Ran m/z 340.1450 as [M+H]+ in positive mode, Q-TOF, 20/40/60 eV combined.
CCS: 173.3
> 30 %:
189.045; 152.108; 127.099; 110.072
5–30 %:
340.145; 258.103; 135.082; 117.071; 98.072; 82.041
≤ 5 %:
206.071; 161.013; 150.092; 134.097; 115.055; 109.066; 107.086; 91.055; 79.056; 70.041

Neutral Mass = 339.1365
Precursor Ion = C14H22N5O3S+
Fragments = 152.108 C9H14NO+, 127.099 C5H11N4+, 110.072 C5H8N3+
Formula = C14H21N5O3S
Rdbe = 7
Groups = sulfonamide; pyrrolidine; furan
Smiles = CCn1cnnc1CNS(=O)(=O)N1CCCC1c1ccc(C)o1
Name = N-[(4-ethyl-4H-1,2,4-triazol-3-yl)methyl]-2-(5-methylfuran-2-yl)pyrrolidine-1-sulfonamide
